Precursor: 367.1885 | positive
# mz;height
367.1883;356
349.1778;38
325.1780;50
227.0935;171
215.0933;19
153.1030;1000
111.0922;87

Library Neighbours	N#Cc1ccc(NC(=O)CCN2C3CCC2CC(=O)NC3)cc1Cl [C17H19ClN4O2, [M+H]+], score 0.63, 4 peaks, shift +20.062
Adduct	[M+H]+
Candidate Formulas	C19H22N6O2 (+2.2 ppm), C15H27FN2O7 (+2.7 ppm), C13H24F2N6O4 (-4.1 ppm), C23H26O4 (-5.1 ppm), C14H28FN4O4P (-5.5 ppm); 59 CHNOPSFCl formulas within 10 ppm
Formula	C19H22N6O2
Fragments	349.1778 C19H21N6O+; 325.1780 C17H21N6O+; 227.0935 C12H11N4O+; 153.1030 C8H13N2O+; 111.0922 C6H11N2+
Groups	lactam; tertiary amine; benzene ring; pyrrolidine; pyrimidine
Smiles	c12ccccc1c(=O)n(CC)c1nnc(CN3C4CCC3CC(=O)NC4)n21
Instrument	Bruker timsTOF Pro 2
Collision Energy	20 eV
Ccs	188.0
